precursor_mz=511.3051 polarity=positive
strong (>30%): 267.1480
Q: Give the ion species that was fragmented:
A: [2M+Na]+
Q: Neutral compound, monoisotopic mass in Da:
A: 244.1576
Q: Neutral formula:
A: C15H20N2O
Q: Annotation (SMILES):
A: Cc1cccnc1NC(=O)CC1CC2CCC1C2
Q: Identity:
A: 2-{bicyclo[2.2.1]heptan-2-yl}-N-(3-methylpyridin-2-yl)acetamide
Q: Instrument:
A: Bruker timsTOF Pro 2
Q: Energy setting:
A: 60 eV
Q: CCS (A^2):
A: 238.6
